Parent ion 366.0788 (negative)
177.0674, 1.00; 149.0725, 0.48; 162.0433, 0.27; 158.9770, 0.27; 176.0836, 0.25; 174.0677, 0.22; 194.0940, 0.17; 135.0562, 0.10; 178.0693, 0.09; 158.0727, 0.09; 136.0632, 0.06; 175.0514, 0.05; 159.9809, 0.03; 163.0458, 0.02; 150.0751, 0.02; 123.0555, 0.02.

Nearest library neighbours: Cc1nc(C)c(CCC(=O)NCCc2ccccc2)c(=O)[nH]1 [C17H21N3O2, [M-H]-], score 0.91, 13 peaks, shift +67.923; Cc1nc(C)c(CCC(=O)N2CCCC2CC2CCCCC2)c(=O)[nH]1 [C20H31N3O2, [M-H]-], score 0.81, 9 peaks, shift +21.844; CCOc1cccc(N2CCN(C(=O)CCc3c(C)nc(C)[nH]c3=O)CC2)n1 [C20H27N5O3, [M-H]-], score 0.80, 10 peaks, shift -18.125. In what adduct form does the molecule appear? [M-H]-. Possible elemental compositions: C17H19Cl2N3O2 (+1.8 ppm), C18H16F3NO2S (+1.9 ppm), C10H20F3N3O4S2 (+3.7 ppm), C10H20F2NO9P (+4.6 ppm); 129 CHNOPSFCl formulas within 10 ppm. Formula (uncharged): C17H19Cl2N3O2. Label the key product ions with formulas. 194.0940 C9H12N3O2-, 177.0674 C9H9N2O2-, 176.0836 C9H10N3O-, 174.0677 C9H8N3O-, 158.9770 C7H5Cl2-, 158.0727 C9H8N3-, 149.0725 C8H9N2O-, 135.0562 C7H7N2O-. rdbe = 9. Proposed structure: Cc1nc(C)c(CCC(=O)NCCc2ccc(Cl)cc2Cl)c(=O)[nH]1. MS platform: Bruker timsTOF Pro 2. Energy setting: 40 eV. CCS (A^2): 181.2.
